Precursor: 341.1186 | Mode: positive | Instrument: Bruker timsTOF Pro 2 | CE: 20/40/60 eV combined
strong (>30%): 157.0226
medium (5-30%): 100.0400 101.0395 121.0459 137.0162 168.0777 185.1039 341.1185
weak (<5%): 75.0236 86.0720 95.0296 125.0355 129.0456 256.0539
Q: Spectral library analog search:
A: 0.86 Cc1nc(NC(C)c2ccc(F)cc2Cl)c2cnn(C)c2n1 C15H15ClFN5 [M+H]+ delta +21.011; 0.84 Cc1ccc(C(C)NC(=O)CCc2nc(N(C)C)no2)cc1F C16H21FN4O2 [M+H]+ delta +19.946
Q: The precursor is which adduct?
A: [M+H]+
Q: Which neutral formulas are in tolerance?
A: C17H18F2O5 (-2.7 ppm), C15H18ClFN4O2 (+3.2 ppm), C14H22ClFO6 (+7.1 ppm), C17H21FO4S (-9.2 ppm), C11H20F4O7 (-9.4 ppm); 82 CHNOPSFCl formulas within 10 ppm
Q: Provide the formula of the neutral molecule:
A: C15H18ClFN4O2
Q: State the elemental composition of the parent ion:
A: C15H19ClFN4O2+
Q: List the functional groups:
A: amide; benzene ring; aryl fluoride; aryl chloride
Q: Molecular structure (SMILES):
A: CC(NC(=O)CCc1nc(N(C)C)no1)c1ccc(F)cc1Cl
